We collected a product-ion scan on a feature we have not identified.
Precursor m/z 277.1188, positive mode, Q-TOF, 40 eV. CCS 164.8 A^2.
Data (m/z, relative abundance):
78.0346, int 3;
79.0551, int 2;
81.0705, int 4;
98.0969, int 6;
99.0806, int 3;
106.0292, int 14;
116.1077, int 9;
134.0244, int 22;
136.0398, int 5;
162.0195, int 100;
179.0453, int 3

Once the [M+H]+ adduct is accounted for, M = 277.1188 - 1.0073 = 276.1115 Da.
10 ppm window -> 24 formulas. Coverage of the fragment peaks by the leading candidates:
C6H18ClFN6O3 +0.8 ppm, 64%
C14H16N2O4 +1.9 ppm, 99%
C12H18F2N2OS +2.7 ppm, 83%
C9H17ClN6O2 +5.0 ppm, 75%
C8H17N6O3P +5.6 ppm, 29%
C12H18F2N2OS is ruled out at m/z 134.0244, a fragment that C14H16N2O4 explains as C7H4NO2+.
Fragment-based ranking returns C14H16N2O4; error = +1.9 ppm, RDBE = 8.
Can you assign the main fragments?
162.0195 C8H4NO3+, loss of C6H13NO
134.0244 C7H4NO2+, loss of C7H13NO2
116.1077 C6H14NO+, loss of C8H3NO3
106.0292 C6H4NO+, loss of C8H13NO3
98.0969 C6H12N+, loss of C8H5NO4
This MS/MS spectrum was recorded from CC1(C)OCCC1NC(=O)c1ccc2oc(=O)[nH]c2c1, which has the formula C14H16N2O4.
